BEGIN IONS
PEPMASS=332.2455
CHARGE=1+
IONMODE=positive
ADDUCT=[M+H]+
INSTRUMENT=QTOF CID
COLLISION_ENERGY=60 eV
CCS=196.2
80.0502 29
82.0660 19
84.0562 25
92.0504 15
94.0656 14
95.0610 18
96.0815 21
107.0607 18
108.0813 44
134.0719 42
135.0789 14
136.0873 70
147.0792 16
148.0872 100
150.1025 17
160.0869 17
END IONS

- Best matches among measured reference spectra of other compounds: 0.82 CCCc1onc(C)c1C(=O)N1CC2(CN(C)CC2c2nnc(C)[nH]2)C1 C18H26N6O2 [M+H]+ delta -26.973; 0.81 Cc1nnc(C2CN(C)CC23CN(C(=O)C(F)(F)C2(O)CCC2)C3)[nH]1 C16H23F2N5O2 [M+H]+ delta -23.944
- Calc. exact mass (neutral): 331.2372
- Formulas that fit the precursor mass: C17H34ClN3O (-2.5 ppm), C18H29N5O (+3.1 ppm), C18H37NS2 (+4.5 ppm), C13H29F4N5 (+7.0 ppm), C17H33NO5 (+7.1 ppm); 8 CHNOPSFCl formulas within 10 ppm
- What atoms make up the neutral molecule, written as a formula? C18H29N5O
- What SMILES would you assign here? Cc1nnc(C2CN(C)CC23CN(C(=O)CC2CC(C)(C)C2)C3)[nH]1
